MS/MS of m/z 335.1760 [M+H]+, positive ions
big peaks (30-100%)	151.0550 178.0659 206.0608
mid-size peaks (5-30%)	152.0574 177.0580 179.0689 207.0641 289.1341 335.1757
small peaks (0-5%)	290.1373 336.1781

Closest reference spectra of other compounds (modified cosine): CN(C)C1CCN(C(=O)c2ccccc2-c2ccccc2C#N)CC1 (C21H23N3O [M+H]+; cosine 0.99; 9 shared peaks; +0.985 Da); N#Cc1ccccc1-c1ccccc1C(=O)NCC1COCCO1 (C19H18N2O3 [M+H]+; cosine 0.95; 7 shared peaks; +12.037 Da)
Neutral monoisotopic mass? 334.1681
What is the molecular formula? C21H22N2O2
Major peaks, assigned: 289.1341 C19H17N2O+; 206.0608 C14H8NO+; 178.0659 C13H8N+; 177.0580 C13H7N+; 151.0550 C12H7+
Structure, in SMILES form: CCOC1CCN(C(=O)c2ccccc2-c2ccccc2C#N)CC1
Instrument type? Bruker timsTOF Pro 2
Collision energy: stepped 20/40/60 eV
Collision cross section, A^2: 176.6
